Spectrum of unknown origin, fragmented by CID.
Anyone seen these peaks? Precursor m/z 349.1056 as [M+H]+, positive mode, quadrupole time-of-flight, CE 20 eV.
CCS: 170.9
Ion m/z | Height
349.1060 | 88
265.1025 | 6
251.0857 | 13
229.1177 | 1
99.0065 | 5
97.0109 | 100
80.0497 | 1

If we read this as [M+H]+, the neutral should be 349.1056 - 1.0073 = 348.0983 Da.
formula_candidates=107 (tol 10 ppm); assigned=C14H21FN2O3S2; error=+1.6 ppm; rdbe=5
Subformula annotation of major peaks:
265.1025 C10H18FN2O3S+, loss of C4H4S
251.0857 C9H16FN2O3S+, loss of C5H6S
97.0109 C5H5S+, loss of C9H17FN2O3S
Substructures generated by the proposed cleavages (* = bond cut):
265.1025 *CN1CC(F)CC1CN(C)C(=O)CS(C)(=O)=O
251.0857 *N1CC(F)CC1CN(C)C(=O)CS(C)(=O)=O
97.0109 *Cc1cccs1
Pretty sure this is N-{[(2S,4S)-4-fluoro-1-[(thiophen-2-yl)methyl]pyrrolidin-2-yl]methyl}-2-methanesulfonyl-N-methylacetamide, C14H21FN2O3S2, SMILES CN(CC1CC(F)CN1Cc1cccs1)C(=O)CS(C)(=O)=O.
